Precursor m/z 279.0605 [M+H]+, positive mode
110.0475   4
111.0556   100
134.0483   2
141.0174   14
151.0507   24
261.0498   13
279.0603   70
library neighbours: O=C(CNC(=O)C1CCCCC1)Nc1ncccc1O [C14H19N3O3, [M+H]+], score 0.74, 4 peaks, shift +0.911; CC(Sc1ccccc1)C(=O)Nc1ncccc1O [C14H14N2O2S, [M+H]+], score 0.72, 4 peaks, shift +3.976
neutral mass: 278.0525
formula: C13H11FN2O2S
fragments: 261.0498 C13H10FN2OS+; 151.0507 C7H7N2O2+; 141.0174 C7H6FS+; 111.0556 C5H7N2O+; 110.0475 C5H6N2O+
neutral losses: H2O (water) to 261.0498
smiles: O=C(CSc1ccc(F)cc1)Nc1ncccc1O
name: 2-[(4-fluorophenyl)sulfanyl]-N-(3-hydroxypyridin-2-yl)acetamide
instrument: Bruker timsTOF Pro 2
collision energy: 20 eV
ccs: 159.5
